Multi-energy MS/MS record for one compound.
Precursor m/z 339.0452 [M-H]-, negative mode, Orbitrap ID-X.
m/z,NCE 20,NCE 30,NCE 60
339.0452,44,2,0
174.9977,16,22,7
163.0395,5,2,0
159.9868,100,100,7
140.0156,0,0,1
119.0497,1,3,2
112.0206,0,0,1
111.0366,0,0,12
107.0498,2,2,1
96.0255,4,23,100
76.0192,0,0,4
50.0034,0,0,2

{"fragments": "96.0255 C5H3FN-", "formula": "C14H13FN2O5S", "smiles": "O=C(O)C(Cc1ccc(O)cc1)NS(=O)(=O)c1cncc(F)c1"}
